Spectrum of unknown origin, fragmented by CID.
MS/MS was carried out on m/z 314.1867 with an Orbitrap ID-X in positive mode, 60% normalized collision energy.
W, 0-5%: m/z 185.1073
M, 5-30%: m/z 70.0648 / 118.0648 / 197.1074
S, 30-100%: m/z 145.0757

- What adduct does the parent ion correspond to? [M+H]+
- Neutral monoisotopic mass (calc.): 313.1790
- Formula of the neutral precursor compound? C18H23N3O2
- Note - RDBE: 9
- SMILES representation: CC(C)(C)OC(=O)N1CCCC1c1ncc(-c2ccccc2)[nH]1
